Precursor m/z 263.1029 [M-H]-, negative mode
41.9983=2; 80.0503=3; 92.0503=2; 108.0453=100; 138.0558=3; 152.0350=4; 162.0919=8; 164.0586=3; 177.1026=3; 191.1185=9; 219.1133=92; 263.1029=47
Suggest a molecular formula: C13H16N2O4. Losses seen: CO2 (carbon dioxide) to 219.1133. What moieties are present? carboxylic acid, amide, pyridine, piperidine. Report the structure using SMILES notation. Cn1ccc(C(=O)N2CCC(C(=O)O)CC2)cc1=O. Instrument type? Orbitrap ID-X. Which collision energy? 30% (normalized).
